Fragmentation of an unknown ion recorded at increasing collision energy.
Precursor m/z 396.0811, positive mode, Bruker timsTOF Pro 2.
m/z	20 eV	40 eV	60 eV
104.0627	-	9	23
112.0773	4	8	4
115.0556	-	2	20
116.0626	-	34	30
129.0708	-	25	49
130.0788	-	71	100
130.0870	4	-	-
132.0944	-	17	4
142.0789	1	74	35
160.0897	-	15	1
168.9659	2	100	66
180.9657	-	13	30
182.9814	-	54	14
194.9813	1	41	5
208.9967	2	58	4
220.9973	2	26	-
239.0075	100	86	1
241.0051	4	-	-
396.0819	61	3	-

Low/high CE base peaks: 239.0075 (C11H12BrO+) / 130.0788 (C10H10+).
{"adduct": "[M+H]+", "fragments": "239.0075 C11H12BrO+, 220.9973 C11H10Br+, 208.9967 C10H10Br+, 194.9813 C9H8Br+, 182.9814 C8H8Br+, 180.9657 C8H6Br+, 168.9659 C7H6Br+, 160.0897 C11H12O+", "formula": "C18H22BrNO4", "smiles": "O=C(O)C1CCN(C(=O)C2(c3cccc(Br)c3)CCOCC2)CC1", "name": "1-[4-(3-bromophenyl)oxane-4-carbonyl]piperidine-4-carboxylic acid"}
